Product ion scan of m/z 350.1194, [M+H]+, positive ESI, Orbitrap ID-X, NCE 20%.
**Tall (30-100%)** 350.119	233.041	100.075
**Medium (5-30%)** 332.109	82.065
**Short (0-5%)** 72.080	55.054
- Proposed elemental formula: C18H17F2NO4
- Structure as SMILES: O=C(c1cc(F)c(Oc2ccccc2)c(F)c1)N1CC(O)CC1CO
